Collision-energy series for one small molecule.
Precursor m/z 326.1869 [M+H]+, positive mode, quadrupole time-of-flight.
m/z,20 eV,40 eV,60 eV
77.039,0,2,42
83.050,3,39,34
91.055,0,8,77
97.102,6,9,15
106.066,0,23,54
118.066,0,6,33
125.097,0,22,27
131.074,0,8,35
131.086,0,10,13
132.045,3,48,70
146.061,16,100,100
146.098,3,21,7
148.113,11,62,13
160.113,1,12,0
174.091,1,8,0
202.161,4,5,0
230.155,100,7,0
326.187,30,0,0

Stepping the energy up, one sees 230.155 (C15H20NO+) lose its lead to 146.061 (C9H8NO+).
formula	C19H23N3O2
smiles	CC1(C)C(C(=O)Nc2cccc(Cn3cccnc3=O)c2)C1(C)C
